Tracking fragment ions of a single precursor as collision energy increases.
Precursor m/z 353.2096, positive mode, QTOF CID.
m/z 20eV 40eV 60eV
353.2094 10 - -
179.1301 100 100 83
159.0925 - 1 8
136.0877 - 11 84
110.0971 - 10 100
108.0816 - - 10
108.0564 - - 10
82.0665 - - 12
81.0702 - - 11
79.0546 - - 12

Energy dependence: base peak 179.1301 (C9H15N4+) at low CE -> 110.0971 (C7H12N+) at high CE.
1. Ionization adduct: [M+H]+
2. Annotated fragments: 179.1301 C9H15N4+, 136.0877 C7H10N3+, 110.0971 C7H12N+, 108.0816 C7H10N+, 108.0564 C5H6N3+, 82.0665 C5H8N+, 81.0702 C6H9+, 79.0546 C6H7+
3. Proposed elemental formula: C19H24N6O
4. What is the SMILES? CCc1ccc(-c2noc(CN3CCCC(Cn4cncn4)C3)n2)cc1
